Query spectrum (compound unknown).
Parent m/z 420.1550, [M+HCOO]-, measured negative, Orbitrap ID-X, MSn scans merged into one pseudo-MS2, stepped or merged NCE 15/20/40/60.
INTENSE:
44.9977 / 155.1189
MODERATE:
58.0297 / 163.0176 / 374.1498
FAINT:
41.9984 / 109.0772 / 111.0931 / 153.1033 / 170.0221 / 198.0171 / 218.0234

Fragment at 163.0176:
C7H3F4-
Are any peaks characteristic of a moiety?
41.9984 = cyanate
Molecular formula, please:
C17H21F4N3O2
Can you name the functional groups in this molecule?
amide, urea, benzene ring, piperidine, trifluoromethyl, aryl fluoride
Compound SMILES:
CC(=O)NCC1CCN(C(=O)NCc2ccc(F)cc2C(F)(F)F)CC1
